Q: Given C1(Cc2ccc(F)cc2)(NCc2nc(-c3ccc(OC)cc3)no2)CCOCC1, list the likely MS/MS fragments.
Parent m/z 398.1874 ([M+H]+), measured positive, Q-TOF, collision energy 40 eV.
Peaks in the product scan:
m=109.0452;h=83 C7H6F+
m=122.0605;h=3
m=123.0612;h=2 C8H8F+
m=127.0547;h=3 C10H7+
m=133.0455;h=4 C9H6F+
m=134.0588;h=9
m=146.0531;h=3 C10H7F+
m=147.0608;h=56 C10H8F+
m=149.0716;h=100
m=160.0687;h=8 C11H9F+
m=163.0922;h=3 C11H12F+
m=175.0922;h=17 C12H12F+
m=177.0663;h=22 C9H9N2O2+
m=178.1027;h=5 C11H13FN+
m=206.0930;h=13 C10H12N3O2+
Collision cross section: 197.7
